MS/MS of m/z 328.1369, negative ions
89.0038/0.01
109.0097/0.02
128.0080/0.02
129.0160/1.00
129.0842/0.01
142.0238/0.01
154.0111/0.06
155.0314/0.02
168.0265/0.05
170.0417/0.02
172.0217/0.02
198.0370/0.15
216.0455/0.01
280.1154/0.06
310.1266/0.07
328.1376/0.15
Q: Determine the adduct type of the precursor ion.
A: [M-H]-
Q: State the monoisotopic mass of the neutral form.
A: 329.1439
Q: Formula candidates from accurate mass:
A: C11H27N3O4S2 (-0.4 ppm), C16H21F2NO4 (+0.9 ppm), C9H21F2N7O2S (-1.1 ppm), C12H20FN7OS (+2.3 ppm), C14H26F3NS2 (-5.2 ppm); 44 CHNOPSFCl formulas within 10 ppm
Q: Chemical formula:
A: C16H21F2NO4
Q: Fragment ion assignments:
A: 310.1266 C16H18F2NO3-; 280.1154 C15H16F2NO2-; 198.0370 C9H6F2NO2-; 154.0111 C7H2F2NO-; 129.0160 C6H3F2O-
Q: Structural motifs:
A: amide; phenol; alcohol; benzene ring; aryl fluoride
Q: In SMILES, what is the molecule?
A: O=C(NC(CO)C(O)C1CCCCC1)c1ccc(O)c(F)c1F
Q: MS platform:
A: Bruker timsTOF Pro 2
Q: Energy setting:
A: 40 eV
Q: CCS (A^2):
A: 178.7
